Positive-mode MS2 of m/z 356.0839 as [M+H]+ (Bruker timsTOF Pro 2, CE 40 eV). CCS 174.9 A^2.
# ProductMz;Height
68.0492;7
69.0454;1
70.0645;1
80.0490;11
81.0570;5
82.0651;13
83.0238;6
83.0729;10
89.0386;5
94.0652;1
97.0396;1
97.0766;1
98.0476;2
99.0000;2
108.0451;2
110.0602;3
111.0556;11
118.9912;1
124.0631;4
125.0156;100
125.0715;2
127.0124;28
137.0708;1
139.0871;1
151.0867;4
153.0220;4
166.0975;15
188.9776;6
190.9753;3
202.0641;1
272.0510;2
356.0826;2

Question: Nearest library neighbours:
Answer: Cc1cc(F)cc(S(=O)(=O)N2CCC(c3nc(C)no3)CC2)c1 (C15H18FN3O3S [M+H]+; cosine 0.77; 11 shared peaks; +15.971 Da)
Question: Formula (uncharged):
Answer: C15H18ClN3O3S
Question: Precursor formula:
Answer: C15H19ClN3O3S+
Question: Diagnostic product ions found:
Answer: 125.0156 = chlorobenzyl
Question: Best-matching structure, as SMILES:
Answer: Cc1noc(C2CCCN(S(=O)(=O)c3cccc(Cl)c3C)C2)n1
